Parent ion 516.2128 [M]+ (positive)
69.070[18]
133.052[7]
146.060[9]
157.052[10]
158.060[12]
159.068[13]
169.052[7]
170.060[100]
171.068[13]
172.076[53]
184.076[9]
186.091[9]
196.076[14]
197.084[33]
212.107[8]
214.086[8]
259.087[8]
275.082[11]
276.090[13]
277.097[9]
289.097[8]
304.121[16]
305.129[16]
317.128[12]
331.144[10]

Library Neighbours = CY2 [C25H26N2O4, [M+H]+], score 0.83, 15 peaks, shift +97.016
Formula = C29H30N3O6+
Fragments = 197.084 C13H11NO+; 172.076 C11H10NO+; 170.060 C11H8NO+
Smiles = C1(=O)CCC(=O)N1OC(=O)CCCCC[n+]1c(C=CC=C2Oc3ccccc3N2CC)oc2ccccc21
Name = CY2-SE
Instrument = Orbitrap ID-X
Collision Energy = 60% (normalized)
